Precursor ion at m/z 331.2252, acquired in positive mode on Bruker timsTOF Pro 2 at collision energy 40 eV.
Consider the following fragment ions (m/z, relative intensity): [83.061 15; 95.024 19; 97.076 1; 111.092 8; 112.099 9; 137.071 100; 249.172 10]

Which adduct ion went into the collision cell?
[M+H]+
What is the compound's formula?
C17H26N6O
Can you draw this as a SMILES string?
CCCn1cc(C(=O)N2CCN(CC)C(c3nccn3C)C2)cn1
